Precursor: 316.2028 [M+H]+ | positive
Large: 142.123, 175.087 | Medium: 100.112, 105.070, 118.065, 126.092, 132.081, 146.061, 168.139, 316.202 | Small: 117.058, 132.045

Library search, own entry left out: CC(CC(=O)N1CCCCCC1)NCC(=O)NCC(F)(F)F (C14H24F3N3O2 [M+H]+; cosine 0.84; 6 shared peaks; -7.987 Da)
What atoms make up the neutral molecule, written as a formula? C18H25N3O2
Hydrogen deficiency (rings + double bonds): 8
Predicted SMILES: CC(CC(=O)N1CCCCCC1)Nc1ccc2c(c1)C(=O)NC2
Title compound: 6-{[4-(azepan-1-yl)-4-oxobutan-2-yl]amino}-2,3-dihydro-1H-isoindol-1-one
Instrument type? Bruker timsTOF Pro 2
Collision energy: stepped 20/40/60 eV
CCS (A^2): 180.9
